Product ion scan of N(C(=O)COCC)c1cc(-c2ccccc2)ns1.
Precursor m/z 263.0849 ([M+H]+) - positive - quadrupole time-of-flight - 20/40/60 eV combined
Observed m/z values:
mass_to_charge = [86.006, 104.050, 160.022, 162.037, 177.048, 189.049, 263.086]
relInt = [4, 4, 5, 6, 18, 82, 100]
